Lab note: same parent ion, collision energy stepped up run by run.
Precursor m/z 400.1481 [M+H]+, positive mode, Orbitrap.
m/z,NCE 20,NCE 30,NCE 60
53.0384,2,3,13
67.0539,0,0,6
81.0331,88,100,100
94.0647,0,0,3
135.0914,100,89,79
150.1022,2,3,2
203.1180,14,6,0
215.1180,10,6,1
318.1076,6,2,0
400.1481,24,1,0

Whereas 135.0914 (C8H11N2+) is the most intense fragment under gentle conditions, 81.0331 (C5H5O+) prevails under harsh ones.
Fragments: 135.0914 C8H11N2+; 81.0331 C5H5O+; 53.0384 C4H5+
Formula: C21H22FN3O2S
Smiles: Cn1nc(CN(Cc2ccco2)C(=O)CSc2ccc(F)cc2)c2c1CCC2
